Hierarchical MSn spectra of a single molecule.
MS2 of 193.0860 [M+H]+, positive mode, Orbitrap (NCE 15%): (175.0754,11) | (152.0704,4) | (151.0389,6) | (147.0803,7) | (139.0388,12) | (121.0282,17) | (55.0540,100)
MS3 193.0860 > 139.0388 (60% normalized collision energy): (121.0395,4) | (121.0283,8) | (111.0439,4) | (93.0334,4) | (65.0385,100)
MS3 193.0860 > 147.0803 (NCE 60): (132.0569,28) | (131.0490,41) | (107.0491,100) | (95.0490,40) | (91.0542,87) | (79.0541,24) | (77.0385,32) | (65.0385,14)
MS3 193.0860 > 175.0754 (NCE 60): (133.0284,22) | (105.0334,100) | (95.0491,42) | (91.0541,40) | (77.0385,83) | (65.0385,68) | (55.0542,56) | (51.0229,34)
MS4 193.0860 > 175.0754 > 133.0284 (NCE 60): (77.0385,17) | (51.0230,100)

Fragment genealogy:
C11H13O3+ -(C4H6)-> C7H7O3+
C11H13O3+ -(CH2O2)-> C10H11O+
C11H13O3+ -(H2O)-> C11H11O2+ -(C3H6)-> C8H5O2+
Empirical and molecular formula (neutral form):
C11H12O3
Which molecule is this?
2-cyclobutoxybenzoic acid
Annotation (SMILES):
O=C(O)c1ccccc1OC1CCC1
